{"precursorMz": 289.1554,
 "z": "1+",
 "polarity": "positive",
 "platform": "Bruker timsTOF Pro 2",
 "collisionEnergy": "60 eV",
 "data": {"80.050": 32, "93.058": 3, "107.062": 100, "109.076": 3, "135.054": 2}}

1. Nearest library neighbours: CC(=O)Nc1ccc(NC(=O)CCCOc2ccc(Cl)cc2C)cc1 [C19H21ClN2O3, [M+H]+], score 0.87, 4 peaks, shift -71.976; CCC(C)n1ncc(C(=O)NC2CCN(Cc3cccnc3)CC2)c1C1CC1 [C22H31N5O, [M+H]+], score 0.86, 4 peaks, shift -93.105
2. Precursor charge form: [M+H-H2O]+
3. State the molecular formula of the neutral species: C16H22N2O4
4. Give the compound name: 2,2-dimethyl-3-{[4-(2-methylpropanamido)phenyl]carbamoyl}propanoic acid
5. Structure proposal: CC(C)C(=O)Nc1ccc(NC(=O)CC(C)(C)C(=O)O)cc1
